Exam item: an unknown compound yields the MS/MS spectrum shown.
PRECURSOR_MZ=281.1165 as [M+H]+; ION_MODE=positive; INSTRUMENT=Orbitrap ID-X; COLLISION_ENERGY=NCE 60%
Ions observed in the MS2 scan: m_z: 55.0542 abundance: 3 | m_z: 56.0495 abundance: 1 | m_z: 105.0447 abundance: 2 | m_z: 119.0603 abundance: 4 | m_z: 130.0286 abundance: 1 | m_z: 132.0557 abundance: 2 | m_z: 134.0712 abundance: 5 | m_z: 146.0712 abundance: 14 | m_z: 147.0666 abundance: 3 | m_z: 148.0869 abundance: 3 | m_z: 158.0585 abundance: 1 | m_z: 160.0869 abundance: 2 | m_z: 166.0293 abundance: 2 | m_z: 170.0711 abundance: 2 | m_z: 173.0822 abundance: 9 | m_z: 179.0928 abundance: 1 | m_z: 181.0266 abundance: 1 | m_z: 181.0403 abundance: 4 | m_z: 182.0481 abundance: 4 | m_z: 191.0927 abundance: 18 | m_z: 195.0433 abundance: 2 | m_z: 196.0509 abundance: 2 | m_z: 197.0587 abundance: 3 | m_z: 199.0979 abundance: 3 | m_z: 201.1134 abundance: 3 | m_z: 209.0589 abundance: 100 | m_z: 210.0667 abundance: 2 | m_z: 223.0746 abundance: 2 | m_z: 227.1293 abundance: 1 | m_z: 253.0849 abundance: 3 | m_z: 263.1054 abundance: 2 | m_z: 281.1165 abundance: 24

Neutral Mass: 280.1091
Formula: C13H17ClN4O
Smiles: Cc1nn(C)c2nc(N3CCC(O)CC3)cc(Cl)c12
